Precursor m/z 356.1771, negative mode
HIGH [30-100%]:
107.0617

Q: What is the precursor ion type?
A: [M-H]-
Q: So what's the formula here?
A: C23H23N3O
Q: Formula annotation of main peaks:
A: 107.0617 C6H7N2-
Q: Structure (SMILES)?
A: Cc1cc(NC(=O)N2CCc3ccccc3C2Cc2ccccc2)ccn1
Q: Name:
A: 1-benzyl-N-(2-methylpyridin-4-yl)-1,2,3,4-tetrahydroisoquinoline-2-carboxamide
Q: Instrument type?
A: Bruker timsTOF Pro 2
Q: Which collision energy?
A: 60 eV
Q: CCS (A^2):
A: 193.6
